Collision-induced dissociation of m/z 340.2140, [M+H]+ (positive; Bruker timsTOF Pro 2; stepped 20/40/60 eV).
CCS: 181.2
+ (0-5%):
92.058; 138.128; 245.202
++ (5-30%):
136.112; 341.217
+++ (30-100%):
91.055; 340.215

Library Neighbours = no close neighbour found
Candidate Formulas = C19H25N5O (+2.4 ppm), C17H30N3O2P (-2.5 ppm), C18H30ClN3O (-3.0 ppm), C11H29N7O3S (+4.3 ppm), C16H29N5OS (-7.5 ppm); 21 CHNOPSFCl formulas within 10 ppm
Formula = C19H25N5O
Smiles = O=C(c1c[nH]nn1)N1CCCC1C1CCN(Cc2ccccc2)CC1
